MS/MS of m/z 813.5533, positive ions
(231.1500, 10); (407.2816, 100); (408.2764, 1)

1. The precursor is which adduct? [2M+H]+
2. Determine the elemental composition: C25H34N4O
3. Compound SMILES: CC(C)N1CCN(c2ccc(C(=O)N3CCN(C)CC3c3ccccc3)cc2)CC1
4. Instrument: Bruker timsTOF Pro 2
5. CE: 20 eV
6. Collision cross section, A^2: 287.2
